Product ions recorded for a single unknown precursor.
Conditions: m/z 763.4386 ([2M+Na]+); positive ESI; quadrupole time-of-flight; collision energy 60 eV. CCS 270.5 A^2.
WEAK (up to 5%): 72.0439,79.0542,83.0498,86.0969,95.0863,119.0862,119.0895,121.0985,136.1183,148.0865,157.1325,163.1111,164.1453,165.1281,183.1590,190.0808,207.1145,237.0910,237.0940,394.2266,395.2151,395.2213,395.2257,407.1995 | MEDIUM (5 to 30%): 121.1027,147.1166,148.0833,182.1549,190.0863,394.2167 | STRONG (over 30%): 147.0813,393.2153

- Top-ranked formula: C22H30N2O3
- Proposed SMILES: O=C(NCCc1ccc2c(c1)CCO2)N1CC2(CCC2)C1C1CCOCC1
